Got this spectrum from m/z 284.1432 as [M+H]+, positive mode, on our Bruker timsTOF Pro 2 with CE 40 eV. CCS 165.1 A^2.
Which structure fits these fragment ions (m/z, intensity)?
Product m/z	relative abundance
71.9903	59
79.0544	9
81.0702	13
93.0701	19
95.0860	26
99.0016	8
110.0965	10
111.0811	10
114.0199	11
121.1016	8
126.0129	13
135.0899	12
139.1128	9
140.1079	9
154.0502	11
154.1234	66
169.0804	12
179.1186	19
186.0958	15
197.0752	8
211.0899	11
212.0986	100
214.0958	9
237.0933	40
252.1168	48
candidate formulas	C11H15F2N7 (+0.8 ppm), C13H21N3O2S (+1.7 ppm), C8H16F3N7O (-3.2 ppm); 19 CHNOPSFCl formulas within 10 ppm
formula	C13H21N3O2S
smiles	COCc1nsc(N2CCC3(CCOCC3)C2C)n1
